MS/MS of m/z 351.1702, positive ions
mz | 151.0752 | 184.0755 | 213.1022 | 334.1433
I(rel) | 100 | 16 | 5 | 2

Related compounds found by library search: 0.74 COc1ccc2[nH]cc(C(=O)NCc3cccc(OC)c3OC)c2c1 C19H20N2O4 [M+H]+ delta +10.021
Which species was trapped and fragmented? [M+H]+
Candidate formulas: C21H22N2O3 (-0.3 ppm), C13H24ClFN6O2 (-1.2 ppm), C21H25ClF2 (+4.7 ppm); 28 CHNOPSFCl formulas within 5 ppm
Formula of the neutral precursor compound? C21H22N2O3
Proposed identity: N-[(2,5-DIMETHOXYPHENYL)METHYL]-1-METHYL-4-PHENYL-1H-PYRROLE-2-CARBOXAMIDE
Tentative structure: COc1ccc(OC)c(CNC(=O)c2cc(-c3ccccc3)cn2C)c1
MS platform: Orbitrap ID-X
Collision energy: NCE 20
